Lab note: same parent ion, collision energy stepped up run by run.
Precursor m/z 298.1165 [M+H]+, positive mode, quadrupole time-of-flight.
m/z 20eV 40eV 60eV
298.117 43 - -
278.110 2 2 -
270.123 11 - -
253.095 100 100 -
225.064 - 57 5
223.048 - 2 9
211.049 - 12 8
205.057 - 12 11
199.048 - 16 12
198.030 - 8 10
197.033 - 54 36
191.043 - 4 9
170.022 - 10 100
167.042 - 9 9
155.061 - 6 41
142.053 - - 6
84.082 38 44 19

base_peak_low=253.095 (C13H12F3N2+); base_peak_high=170.022 (C8H3F3N+)
Which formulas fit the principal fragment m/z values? 270.123 C13H15F3N3+, 253.095 C13H12F3N2+, 225.064 C11H8F3N2+, 211.049 C10H6F3N2+, 205.057 C11H7F2N2+, 199.048 C9H6F3N2+, 197.033 C9H4F3N2+, 170.022 C8H3F3N+
Give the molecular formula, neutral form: C14H14F3N3O
Can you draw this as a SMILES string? C1CCCNC(=O)C1Nc1ccc(C#N)c(C(F)(F)F)c1
